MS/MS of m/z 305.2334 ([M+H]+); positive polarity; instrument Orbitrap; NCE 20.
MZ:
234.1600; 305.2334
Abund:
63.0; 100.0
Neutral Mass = 304.2263
Candidate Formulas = C17H28N4O (-0.6 ppm), C17H36S2 (+0.9 ppm), C16H32O5 (+3.8 ppm), C14H29FN4O2 (-4.4 ppm), C10H25FN10 (+4.5 ppm)
Formula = C17H28N4O
Fragments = 234.1600 C13H20N3O+
Smiles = CCn1nccc1C(=O)N1CCCCC1CCN1CCCC1
Name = 1-(1-ETHYL-1H-PYRAZOLE-5-CARBONYL)-2-[2-(PYRROLIDIN-1-YL)ETHYL]PIPERIDINE
